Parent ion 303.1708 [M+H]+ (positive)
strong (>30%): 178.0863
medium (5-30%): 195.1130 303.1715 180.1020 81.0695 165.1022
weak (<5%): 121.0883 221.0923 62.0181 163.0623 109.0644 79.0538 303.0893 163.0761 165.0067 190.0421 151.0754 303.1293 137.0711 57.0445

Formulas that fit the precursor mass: C9H24ClFN6O2 (+0.6 ppm), C8H24FN6O3P (+1.2 ppm), C17H22N2O3 (+1.6 ppm); 12 CHNOPSFCl formulas within 5 ppm
Formula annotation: C17H22N2O3
Detected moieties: amide, methoxy, benzene ring
Predicted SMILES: COc1ccc(C(C)=NNC(=O)C2CC23CCC3)c(OC)c1
Instrument: Orbitrap ID-X
CE: NCE 30
